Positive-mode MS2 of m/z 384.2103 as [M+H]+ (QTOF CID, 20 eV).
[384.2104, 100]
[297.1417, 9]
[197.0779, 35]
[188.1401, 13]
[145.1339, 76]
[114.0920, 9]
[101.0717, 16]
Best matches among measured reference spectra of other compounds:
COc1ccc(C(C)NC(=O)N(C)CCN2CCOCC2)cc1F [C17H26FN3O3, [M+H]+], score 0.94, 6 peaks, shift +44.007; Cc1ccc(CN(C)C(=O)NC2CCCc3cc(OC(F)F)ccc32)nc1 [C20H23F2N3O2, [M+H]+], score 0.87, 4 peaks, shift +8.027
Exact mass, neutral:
383.2020
Formulas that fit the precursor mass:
C19H27F2N3O3 (+2.5 ppm), C27H26FN (-5.0 ppm), C14H27F6N3O2 (+5.9 ppm); 54 CHNOPSFCl formulas within 10 ppm
Provide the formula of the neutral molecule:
C19H27F2N3O3
Which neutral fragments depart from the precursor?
C4H9NO (morpholine) to 297.1417
What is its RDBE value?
7
Compound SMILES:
CN(CCN1CCOCC1)C(=O)NC1CCCc2cc(OC(F)F)ccc21
